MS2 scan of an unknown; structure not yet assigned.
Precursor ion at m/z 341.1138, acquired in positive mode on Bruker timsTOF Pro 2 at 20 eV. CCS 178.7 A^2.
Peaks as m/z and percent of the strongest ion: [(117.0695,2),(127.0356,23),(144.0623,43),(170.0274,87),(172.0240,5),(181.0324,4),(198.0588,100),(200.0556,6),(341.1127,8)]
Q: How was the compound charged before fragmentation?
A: [M+H]+
Q: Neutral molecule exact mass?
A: 340.1057
Q: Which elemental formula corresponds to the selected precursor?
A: C16H19F2N2O2S+
Q: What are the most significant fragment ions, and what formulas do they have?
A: 198.0588 C9H12NO2S+, 181.0324 C9H9O2S+, 170.0274 C7H8NO2S+, 144.0623 C7H8F2N+, 127.0356 C7H5F2+
Q: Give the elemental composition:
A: C16H18F2N2O2S
Q: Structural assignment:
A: CCC(NCc1cc(F)ccc1F)c1cccc(S(N)(=O)=O)c1
